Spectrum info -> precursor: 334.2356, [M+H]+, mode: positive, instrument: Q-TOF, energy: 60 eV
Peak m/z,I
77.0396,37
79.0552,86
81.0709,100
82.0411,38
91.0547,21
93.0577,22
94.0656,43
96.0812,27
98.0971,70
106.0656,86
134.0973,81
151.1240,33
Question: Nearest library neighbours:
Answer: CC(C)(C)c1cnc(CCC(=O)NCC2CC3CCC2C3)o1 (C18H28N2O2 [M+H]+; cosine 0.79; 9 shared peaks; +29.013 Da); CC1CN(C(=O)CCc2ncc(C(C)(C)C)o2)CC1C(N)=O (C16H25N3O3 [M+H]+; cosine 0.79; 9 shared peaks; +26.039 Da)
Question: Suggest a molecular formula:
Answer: C16H27N7O
Question: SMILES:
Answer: CC(C)(C)n1cc(CNC2CCCCC2n2cc(CO)nn2)nn1
Question: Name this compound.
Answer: {1-[(1R,2S)-2-{[(1-tert-butyl-1H-1,2,3-triazol-4-yl)methyl]amino}cyclohexyl]-1H-1,2,3-triazol-4-yl}methanol
